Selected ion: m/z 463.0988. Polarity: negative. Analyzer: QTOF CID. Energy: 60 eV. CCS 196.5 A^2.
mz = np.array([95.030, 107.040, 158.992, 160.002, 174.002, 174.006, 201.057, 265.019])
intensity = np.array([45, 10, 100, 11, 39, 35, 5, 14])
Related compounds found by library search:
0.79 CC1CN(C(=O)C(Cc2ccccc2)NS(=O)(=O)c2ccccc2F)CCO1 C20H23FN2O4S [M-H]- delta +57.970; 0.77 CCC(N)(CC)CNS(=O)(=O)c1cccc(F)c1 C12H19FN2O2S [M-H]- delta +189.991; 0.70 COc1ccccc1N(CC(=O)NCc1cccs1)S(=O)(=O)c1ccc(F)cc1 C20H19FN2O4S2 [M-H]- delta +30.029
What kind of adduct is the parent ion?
[M+HCOO]-
Candidate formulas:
C18H13F3N6O3 (+1.1 ppm), C20H19FN2O5S (+1.7 ppm), C14H25Cl2F5N2S (-7.1 ppm); 254 CHNOPSFCl formulas within 10 ppm
Neutral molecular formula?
C20H19FN2O5S
What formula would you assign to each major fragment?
158.992 C6H4FO2S-; 95.030 C6H4F-
Functional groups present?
amide; methoxy; aniline nitrogen; sulfonamide; benzene ring; furan; aryl fluoride
Give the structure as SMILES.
c1(N(CC(=O)NCc2ccco2)S(=O)(=O)c2ccc(F)cc2)ccccc1OC
